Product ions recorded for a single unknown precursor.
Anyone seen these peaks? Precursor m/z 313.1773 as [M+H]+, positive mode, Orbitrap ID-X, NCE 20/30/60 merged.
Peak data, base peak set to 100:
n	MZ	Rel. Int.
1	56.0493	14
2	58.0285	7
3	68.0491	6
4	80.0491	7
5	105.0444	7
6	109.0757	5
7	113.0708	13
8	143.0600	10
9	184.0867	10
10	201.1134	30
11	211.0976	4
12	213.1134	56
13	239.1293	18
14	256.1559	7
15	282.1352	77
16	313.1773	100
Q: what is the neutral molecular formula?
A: C16H20N6O
Q: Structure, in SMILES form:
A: CNC(=O)NC1CN(c2nc(-c3ccncc3)nc(C)c2C)C1
